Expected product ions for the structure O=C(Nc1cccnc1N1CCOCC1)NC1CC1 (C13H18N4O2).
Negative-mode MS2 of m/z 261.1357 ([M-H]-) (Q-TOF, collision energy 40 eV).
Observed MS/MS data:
(109.0399,25);(118.0413,100);(131.0477,17);(132.0569,99);(133.0674,6);(146.0718,16).
CCS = 162.9
